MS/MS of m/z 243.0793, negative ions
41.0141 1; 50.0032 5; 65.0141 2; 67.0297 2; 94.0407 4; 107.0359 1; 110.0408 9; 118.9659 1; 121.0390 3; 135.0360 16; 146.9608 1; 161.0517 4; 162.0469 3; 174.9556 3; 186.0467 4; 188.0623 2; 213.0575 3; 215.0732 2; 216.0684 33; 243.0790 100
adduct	[M-H]-
neutral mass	244.0873
candidate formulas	C12H17ClO3 (-0.2 ppm), C10H19ClF2S (+0.7 ppm), C11H9FN6 (-2.9 ppm), C7H18Cl2N4O (+3.3 ppm); 13 CHNOPSFCl formulas within 5 ppm
formula	C11H9FN6
precursor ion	C11H8FN6-
fragments	110.0408 C6H5FN-
class	Pyrazolopyrimidines / Pyrazolo3,4-dpyrimidines
smiles	c1cc(Nc2[nH]nc3ncnc(N)c23)ccc1F
instrument	Orbitrap ID-X
collision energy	stepped or merged NCE 20/45/60
